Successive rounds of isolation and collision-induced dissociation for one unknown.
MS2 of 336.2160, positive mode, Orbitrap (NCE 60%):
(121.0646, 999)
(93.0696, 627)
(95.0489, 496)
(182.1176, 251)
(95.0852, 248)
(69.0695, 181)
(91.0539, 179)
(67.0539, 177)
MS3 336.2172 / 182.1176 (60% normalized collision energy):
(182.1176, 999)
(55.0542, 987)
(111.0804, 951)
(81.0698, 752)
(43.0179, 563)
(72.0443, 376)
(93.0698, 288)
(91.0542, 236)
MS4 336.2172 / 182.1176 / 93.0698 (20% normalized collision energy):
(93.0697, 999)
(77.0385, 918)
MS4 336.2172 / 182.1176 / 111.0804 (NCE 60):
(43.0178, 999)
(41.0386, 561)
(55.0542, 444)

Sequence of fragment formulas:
C19H30NO4+, minus C9H14O2 gives C10H16NO2+, minus C3H7NO2 gives C7H9+
C19H30NO4+, minus C9H14O2 gives C10H16NO2+, minus C3H5NO gives C7H11O+
Which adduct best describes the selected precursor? [M+H]+
Anyone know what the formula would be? C19H29NO4
Resolved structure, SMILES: COCCN(CC1(C)CCOCC1)C(=O)C(C)Oc1ccccc1
